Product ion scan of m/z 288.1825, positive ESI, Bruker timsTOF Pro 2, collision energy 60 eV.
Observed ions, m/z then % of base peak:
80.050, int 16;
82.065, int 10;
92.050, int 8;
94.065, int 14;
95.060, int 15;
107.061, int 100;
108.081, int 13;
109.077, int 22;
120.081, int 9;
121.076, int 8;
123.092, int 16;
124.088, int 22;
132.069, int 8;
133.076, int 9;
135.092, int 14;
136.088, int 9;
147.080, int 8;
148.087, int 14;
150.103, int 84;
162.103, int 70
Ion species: [M+H]+
What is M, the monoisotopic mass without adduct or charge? 287.1746
Key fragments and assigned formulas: 162.103 C9H12N3+, 150.103 C8H12N3+, 107.061 C6H7N2+
Annotate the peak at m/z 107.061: C6H7N2+
What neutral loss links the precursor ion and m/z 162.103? C6H10N2O
From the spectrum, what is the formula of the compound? C15H21N5O
Ring/double-bond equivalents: 8
What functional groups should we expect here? pyrazole; pyrimidine
Putative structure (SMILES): Cc1cc(C)nc(NC2CCOC(c3ccnn3C)C2)n1
